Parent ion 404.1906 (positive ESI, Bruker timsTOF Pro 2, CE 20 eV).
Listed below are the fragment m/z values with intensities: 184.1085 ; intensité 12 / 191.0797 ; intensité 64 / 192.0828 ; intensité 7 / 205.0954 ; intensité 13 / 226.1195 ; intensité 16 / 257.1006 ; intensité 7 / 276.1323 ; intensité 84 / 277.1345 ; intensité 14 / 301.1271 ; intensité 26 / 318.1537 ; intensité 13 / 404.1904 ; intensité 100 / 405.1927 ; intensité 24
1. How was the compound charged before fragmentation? [M+H]+
2. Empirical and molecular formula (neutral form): C17H24F3N5O3
3. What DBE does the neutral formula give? 7
4. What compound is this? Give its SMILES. COCCc1nc(CN2CCOCC2c2c(C)nn(CC(F)(F)F)c2C)no1
